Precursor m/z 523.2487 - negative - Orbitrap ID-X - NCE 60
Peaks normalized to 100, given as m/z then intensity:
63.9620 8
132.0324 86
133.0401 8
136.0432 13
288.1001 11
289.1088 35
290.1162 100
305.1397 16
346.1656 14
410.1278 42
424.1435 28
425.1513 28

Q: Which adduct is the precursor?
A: [M-H]-
Q: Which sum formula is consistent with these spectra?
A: C27H36N6O3S
Q: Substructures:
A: tertiary amine, aniline nitrogen, sulfonamide, benzene ring, pyrrolidine, pyrimidine
Q: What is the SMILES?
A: Cc1cnc(Nc2ccc(OCCN3CCCC3)cc2)nc1Nc1cccc(S(=O)(=O)NC(C)(C)C)c1
Q: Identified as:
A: Fedratinib
